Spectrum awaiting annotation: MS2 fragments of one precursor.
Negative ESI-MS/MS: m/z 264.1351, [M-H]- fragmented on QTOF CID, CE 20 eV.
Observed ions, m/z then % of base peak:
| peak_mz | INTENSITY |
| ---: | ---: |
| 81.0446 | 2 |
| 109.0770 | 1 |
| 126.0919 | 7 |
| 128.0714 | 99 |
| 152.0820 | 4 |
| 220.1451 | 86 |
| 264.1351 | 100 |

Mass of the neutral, [M-H]- basis: 264.1351 + 1.0073 = 265.1424 Da
10 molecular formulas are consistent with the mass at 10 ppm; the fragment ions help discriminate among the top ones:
C13H19N3O3 -1.0 ppm, 99%
C7H20N7O2P +2.9 ppm, 99%
C10H20FN3O4 -5.3 ppm, 54%
C11H24NO4P -7.2 ppm, 53%
Equal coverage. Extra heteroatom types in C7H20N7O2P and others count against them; C13H19N3O3 stands (-1.0 ppm, RDBE 6).
Reading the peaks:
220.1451 C12H18N3O-, loss of carbon dioxide (CO2)
152.0820 C7H10N3O-, loss of C6H8O2
128.0714 C6H10NO2-, loss of C7H8N2O
126.0919 C7H12NO-, loss of C6H6N2O2
Product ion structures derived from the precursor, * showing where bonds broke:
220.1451 *C1CCCN(C(=O)CCc2cnn(C)c2)C1
152.0820 *N(*)C(=O)CCc1cnn(C)c1
128.0714 *N1CCCC(C(=O)O)C1
126.0919 *CC(=O)N1CCCC(*)C1
Correct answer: c1nn(C)cc1CCC(=O)N1CCCC(C(=O)O)C1 with formula C13H19N3O3
